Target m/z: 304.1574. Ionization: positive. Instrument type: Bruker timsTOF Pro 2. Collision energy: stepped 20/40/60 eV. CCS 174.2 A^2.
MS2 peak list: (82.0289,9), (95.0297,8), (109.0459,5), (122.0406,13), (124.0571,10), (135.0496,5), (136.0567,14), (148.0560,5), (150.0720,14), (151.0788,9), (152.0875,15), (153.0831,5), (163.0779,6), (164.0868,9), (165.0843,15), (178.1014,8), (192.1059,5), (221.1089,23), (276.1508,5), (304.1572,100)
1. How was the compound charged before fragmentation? [M+H]+
2. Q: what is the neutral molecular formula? C15H18FN5O
3. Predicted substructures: amide, aniline nitrogen, benzene ring, piperazine, aryl fluoride
4. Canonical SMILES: CC1CN(c2cccc(F)c2)CCN1C(=O)c1cnnn1C
